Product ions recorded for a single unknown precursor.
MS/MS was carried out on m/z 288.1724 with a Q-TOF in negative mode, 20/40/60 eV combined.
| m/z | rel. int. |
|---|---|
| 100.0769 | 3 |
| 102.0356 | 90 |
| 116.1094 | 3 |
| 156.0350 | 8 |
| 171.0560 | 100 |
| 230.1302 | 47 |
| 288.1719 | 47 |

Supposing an [M-H]- ion, M works out to 288.1724 + 1.0073 = 289.1797 Da.
Against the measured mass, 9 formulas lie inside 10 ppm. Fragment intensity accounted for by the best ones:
C13H24FN3O3 -1.7 ppm, 6%
C16H23N3O2 +2.2 ppm, 100%
C11H23F4N3O +6.7 ppm, 61%
C9H20FN9O +7.6 ppm, 64%
Fragments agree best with C16H23N3O2, which has 7 rings plus double bonds and a +2.2 ppm error.
Assign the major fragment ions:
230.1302 C13H16N3O-, loss of C3H6O
171.0560 C10H7N2O-, loss of C6H15NO
156.0350 C9H4N2O-, loss of C7H18NO
102.0356 C7H4N-, loss of C9H18N2O2
100.0769 C5H10NO-, loss of C11H12N2O
Structure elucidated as CCN(CC(C)(C)O)C(=O)NC(C)c1cccc(C#N)c1; its formula is C16H23N3O2.
